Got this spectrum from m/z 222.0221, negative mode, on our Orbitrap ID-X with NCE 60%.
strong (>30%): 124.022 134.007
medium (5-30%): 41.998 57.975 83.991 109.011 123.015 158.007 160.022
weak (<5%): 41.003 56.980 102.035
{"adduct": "[M-H]-", "formula": "C10H9NO3S", "smiles": "O=C(O)CC1Sc2ccccc2NC1=O"}
